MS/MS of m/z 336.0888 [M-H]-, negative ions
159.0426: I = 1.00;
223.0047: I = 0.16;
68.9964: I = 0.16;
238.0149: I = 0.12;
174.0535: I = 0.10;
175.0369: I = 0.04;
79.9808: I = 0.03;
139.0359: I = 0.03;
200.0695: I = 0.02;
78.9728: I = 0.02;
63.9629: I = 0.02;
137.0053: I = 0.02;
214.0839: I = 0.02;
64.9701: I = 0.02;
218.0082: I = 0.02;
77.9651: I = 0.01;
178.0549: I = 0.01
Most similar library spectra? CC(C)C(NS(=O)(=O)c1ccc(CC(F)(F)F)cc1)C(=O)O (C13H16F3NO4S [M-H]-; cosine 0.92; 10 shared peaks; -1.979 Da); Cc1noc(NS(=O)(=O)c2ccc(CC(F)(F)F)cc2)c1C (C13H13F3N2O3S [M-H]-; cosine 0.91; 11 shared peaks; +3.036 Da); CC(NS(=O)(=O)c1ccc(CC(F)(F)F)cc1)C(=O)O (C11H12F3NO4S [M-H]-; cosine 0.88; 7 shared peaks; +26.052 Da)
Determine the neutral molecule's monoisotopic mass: 337.0959
Which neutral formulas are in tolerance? C14H18F3NO3S (+0.4 ppm), C9H21F2N3O4S2 (+5.7 ppm), C19H16ClN3O (-6.3 ppm); 75 CHNOPSFCl formulas within 10 ppm
Which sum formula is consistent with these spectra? C14H18F3NO3S
What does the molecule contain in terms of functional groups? sulfonamide, benzene ring, trifluoromethyl
In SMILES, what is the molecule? O=S(=O)(NC1CCCOCC1)c1ccc(CC(F)(F)F)cc1
MS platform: Bruker timsTOF Pro 2
CE: 60 eV
CCS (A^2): 175.1
